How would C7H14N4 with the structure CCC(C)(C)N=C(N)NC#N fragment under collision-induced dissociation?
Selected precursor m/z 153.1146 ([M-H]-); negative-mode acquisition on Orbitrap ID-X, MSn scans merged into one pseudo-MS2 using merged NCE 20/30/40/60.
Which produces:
S, above 30% of base peak	41.0142, 83.0359, 111.0926
M, 5-30%	40.0065, 66.0093, 81.0456, 95.0614, 153.1145
